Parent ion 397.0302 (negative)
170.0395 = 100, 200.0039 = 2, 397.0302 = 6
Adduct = [M-H]-
Formula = C16H16Cl2N4O2S
Precursor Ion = C16H15Cl2N4O2S-
Fragments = 170.0395 C6H8N3OS-
Smiles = O=C(Nc1nnc(C2CCCO2)s1)NC1CC1c1c(Cl)cccc1Cl
Instrument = Bruker timsTOF Pro 2
Collision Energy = 20 eV
Ccs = 200.7
